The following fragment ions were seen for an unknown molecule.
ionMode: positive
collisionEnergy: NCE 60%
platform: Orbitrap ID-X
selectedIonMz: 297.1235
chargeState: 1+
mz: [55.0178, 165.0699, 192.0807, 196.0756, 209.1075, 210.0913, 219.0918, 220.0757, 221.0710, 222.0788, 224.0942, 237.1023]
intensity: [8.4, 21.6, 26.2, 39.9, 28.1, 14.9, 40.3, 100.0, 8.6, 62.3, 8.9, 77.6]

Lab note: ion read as [M+H]+, so M = 297.1235 - 1.0073 = 296.1162 Da.
Even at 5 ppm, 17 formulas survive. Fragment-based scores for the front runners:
C8H18FN6O3P +0.1 ppm, 100%
C17H16N2O3 +0.4 ppm, 100%
C9H17F5N2O3 +1.0 ppm, 72%
C12H17ClN6O +3.3 ppm, 62%
C11H17N6O2P +3.9 ppm, 100%
Coverage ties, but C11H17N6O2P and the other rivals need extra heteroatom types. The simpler C17H16N2O3 is right (+0.4 ppm; RDBE 11).
Peak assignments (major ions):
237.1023 C15H13N2O+, loss of acetic acid (C2H4O2)
224.0942 C14H12N2O+, loss of C3H5O2
222.0788 C14H10N2O+, loss of C3H7O2
220.0757 C15H10NO+, loss of C2H7NO2
219.0918 C15H11N2+, loss of C2H6O3
210.0913 C14H12NO+, loss of C3H5NO2
209.1075 C14H13N2+, loss of C3H4O3
192.0807 C14H10N+, loss of C3H7NO3
165.0699 C13H9+, loss of C4H8N2O3
Bond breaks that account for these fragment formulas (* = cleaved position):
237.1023 *Cc1c(C)c[nH]c1C=C1C(=O)Nc2ccccc21
224.0942 *c1c(C)c[nH]c1C=C1C(=O)Nc2ccccc21
222.0788 *c1c(C)c[nH]c1C=C1C(=O)Nc2ccccc21
The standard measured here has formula C17H16N2O3 and structure Cc1c[nH]c(C=C2C(=O)Nc3ccccc32)c1CCC(=O)O.
Compound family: Indoles and derivatives / Indolines
